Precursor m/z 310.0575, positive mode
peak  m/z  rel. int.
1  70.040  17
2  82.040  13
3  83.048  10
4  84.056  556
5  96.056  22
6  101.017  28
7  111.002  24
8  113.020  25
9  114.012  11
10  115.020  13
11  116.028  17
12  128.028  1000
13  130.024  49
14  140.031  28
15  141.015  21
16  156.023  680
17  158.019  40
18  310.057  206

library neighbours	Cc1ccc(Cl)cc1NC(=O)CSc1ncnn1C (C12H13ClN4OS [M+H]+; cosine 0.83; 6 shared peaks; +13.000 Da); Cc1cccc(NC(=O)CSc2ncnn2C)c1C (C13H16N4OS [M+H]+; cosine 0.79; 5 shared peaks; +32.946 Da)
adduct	[M+H]+
candidate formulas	C13H15Cl2F2NO (+1.1 ppm), C12H9F2N5OS (+2.1 ppm), C6H18Cl2N5O3P (-7.1 ppm); 63 CHNOPSFCl formulas within 10 ppm
formula	C12H9F2N5OS
precursor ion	C12H10F2N5OS+
smiles	Cn1ncnc1SCc1nc(-c2ccc(F)c(F)c2)no1
name	3-(3,4-difluorophenyl)-5-{[(1-methyl-1H-1,2,4-triazol-5-yl)sulfanyl]methyl}-1,2,4-oxadiazole
instrument	Bruker timsTOF Pro 2
collision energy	stepped 20/40/60 eV
ccs	165.5
